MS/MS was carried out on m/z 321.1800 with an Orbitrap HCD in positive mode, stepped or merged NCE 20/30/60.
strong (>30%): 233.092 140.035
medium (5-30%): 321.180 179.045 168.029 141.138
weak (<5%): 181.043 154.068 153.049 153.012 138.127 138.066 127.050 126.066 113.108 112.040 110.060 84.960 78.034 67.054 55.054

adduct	[M+H]+
formula	C17H24N2O4
fragments	233.092 C12H13N2O3+; 179.045 C8H7N2O3+; 78.034 C5H4N+; 67.054 C5H7+
groups	carboxylic acid, amide, pyridine, piperidine
smiles	c1(C(=O)O)ccc(C(=O)N2CCC(OCCC(C)C)CC2)nc1
